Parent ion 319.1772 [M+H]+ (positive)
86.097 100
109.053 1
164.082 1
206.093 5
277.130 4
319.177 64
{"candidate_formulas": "C16H22N4O3 (+2.3 ppm), C14H24F2N4S (+3.0 ppm), C13H26ClF3N2O (+4.2 ppm), C10H24F2N4O5 (-4.9 ppm); 24 CHNOPSFCl formulas within 10 ppm", "formula": "C16H22N4O3", "groups": "amide; tertiary amine; benzene ring", "smiles": "Cc1nc(COc2ccc(NC(=O)CN(C)C(C)C)cc2)no1", "instrument": "Bruker timsTOF Pro 2", "collision_energy": "20/40/60 eV combined", "ccs": "182.9"}
